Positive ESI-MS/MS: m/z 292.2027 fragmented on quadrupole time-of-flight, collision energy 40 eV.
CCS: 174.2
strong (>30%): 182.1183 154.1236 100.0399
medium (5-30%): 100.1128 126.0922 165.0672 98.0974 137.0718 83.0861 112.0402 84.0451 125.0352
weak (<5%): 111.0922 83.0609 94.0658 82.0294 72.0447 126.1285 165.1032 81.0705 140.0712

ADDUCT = [M+H]+
PRECURSOR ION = C16H26N3O2+
FORMULA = C16H25N3O2
RDBE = 6
GROUPS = amide
SMILES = O=C(CCc1nc(C2CCCC2)no1)N1CCCCCC1
